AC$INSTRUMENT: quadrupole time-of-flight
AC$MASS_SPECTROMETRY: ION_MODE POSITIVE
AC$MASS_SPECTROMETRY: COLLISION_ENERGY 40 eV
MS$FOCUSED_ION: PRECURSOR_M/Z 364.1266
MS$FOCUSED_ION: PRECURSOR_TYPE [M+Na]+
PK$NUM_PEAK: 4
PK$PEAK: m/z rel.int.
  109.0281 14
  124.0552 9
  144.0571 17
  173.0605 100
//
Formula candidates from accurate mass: C18H19N3O4 (-0.5 ppm), C9H21FN7O4P (-0.8 ppm), C10H23N5O6S (+1.4 ppm), C12H24ClN3O6 (+5.9 ppm), C10H24ClN7O2S (-7.9 ppm); 59 CHNOPSFCl formulas within 10 ppm
Molecular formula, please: C18H19N3O4
Molecular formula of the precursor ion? C18H19N3NaO4+
Assign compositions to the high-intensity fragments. 173.0605 C11H9O2+
Substructures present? amide, benzene ring, morpholine, furan
Assigned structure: CCc1ccc2occ(C(=O)N3CCOCC3c3noc(C)n3)c2c1
